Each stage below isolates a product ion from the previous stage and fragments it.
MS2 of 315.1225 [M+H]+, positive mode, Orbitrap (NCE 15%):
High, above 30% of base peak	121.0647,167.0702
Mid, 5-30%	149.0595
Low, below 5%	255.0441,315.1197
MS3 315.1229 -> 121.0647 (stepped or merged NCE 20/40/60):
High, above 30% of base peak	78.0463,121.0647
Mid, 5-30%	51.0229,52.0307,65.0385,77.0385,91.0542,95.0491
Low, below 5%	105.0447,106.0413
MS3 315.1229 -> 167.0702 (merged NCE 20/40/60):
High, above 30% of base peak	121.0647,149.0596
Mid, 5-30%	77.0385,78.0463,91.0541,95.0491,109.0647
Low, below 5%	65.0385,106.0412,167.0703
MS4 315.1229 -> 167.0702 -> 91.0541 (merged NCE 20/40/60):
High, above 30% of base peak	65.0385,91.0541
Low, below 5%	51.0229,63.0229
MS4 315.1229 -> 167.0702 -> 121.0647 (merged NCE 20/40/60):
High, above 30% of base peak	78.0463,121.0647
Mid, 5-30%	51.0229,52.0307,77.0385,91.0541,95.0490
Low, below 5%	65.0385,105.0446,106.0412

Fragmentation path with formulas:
C18H19O5+ -(C10H10O4)-> C8H9O+
C18H19O5+ -(C9H8O2)-> C9H11O3+ -(C2H4O3)-> C7H7+
C18H19O5+ -(C9H8O2)-> C9H11O3+ -(CH2O2)-> C8H9O+
- Write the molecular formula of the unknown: C18H18O5
- Tentative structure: COc1ccc(CC(=O)OCC(=O)c2ccc(OC)cc2)cc1
